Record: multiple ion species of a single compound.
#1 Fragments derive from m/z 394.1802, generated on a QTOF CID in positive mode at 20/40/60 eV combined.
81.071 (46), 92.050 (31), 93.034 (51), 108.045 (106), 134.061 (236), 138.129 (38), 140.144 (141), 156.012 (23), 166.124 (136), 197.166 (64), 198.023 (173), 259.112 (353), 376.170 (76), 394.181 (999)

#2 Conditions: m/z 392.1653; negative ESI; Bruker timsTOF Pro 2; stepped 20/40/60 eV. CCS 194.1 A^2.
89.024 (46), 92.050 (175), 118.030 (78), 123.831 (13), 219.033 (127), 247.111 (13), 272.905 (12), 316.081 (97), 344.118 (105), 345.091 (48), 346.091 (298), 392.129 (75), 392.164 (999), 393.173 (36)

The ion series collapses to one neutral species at 393.1729 from 394.1802 as [M+H]+; 393.1726 from 392.1653 as [M-H]-.
formula: C19H27N3O4S
fragments: from the [M-H]- precursor, 345.091 C17H17N2O4S-, 118.030 C7H4NO-, 92.050 C6H6N-
name: N-(4-{[2-(decahydroisoquinolin-2-yl)-2-oxoethyl]sulfamoyl}phenyl)acetamide
smiles: CC(=O)Nc1ccc(S(=O)(=O)NCC(=O)N2CCC3CCCCC3C2)cc1
